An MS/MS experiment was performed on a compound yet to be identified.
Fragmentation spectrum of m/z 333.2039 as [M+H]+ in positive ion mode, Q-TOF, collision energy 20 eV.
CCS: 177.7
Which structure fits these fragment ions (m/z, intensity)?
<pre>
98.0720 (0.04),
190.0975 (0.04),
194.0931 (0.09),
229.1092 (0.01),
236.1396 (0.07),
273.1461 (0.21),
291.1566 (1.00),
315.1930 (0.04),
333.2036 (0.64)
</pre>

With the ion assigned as [M+H]+, the free molecule has mass 333.2039 - 1.0073 = 332.1966.
Accurate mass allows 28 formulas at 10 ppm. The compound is C16H24N6O2 (+1.7 ppm, 8 rings plus double bonds).
Taking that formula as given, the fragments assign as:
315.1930 C16H23N6O+, loss of water (H2O)
291.1566 C13H19N6O2+, loss of propene (C3H6)
273.1461 C13H17N6O+, loss of C3H8O
236.1396 C12H18N3O2+, loss of C4H7N3
194.0931 C9H12N3O2+, loss of C7H13N3
190.0975 C10H12N3O+, loss of C6H13N3O
98.0720 C4H8N3+, loss of C12H17N3O2
Candidate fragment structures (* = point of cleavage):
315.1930 *C1(Cc2nncn2C)CCCN(c2cc(OC(C)C)ncn2)C1
291.1566 *Oc1cc(N2CCCC(O)(Cc3nncn3C)C2)ncn1
273.1461 *c1cc(N2CCCC(O)(Cc3nncn3C)C2)ncn1
236.1396 *C1(O)CCCN(c2cc(OC(C)C)ncn2)C1
Solution: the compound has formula C16H24N6O2 and SMILES CC(C)Oc1cc(N2CCCC(O)(Cc3nncn3C)C2)ncn1.
